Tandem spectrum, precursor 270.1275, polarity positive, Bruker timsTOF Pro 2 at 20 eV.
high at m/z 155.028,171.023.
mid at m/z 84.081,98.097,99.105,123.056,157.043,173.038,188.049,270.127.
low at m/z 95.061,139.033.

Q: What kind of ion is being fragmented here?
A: [M+H]+
Q: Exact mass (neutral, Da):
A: 269.1198
Q: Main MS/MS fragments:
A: 171.023 C6H7N2O2S+; 155.028 C6H7N2OS+; 98.097 C6H12N+
Q: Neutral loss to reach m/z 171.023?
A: C6H13N
Q: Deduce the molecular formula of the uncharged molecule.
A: C12H19N3O2S
Q: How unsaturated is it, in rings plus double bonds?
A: 5
Q: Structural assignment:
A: CC(C)C1(NS(=O)(=O)c2cnc3n2CCC3)CC1
